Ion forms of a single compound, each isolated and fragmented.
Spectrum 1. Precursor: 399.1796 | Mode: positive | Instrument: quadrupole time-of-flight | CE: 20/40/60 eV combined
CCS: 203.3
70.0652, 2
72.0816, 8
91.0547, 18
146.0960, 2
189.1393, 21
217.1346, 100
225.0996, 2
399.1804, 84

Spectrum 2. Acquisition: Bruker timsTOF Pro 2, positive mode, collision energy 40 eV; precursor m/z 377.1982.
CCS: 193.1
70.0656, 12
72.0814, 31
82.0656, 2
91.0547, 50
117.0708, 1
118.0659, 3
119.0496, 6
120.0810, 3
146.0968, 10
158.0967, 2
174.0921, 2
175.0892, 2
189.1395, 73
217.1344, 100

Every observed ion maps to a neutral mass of 376.1904 from 399.1796 as [M+Na]+, 376.1909 from 377.1982 as [M+H]+.
FORMULA	C22H24N4O2
FRAGMENTS	from the [M+H]+ precursor, 217.1344 C13H17N2O+; 189.1395 C12H17N2+; 91.0547 C7H7+; 72.0814 C4H10N+; 70.0656 C4H8N+
NAME	1-benzyl-3-[methyl({[5-(2-methylphenyl)-1,2,4-oxadiazol-3-yl]methyl})amino]pyrrolidin-2-one
SMILES	Cc1ccccc1-c1nc(CN(C)C2CCN(Cc3ccccc3)C2=O)no1
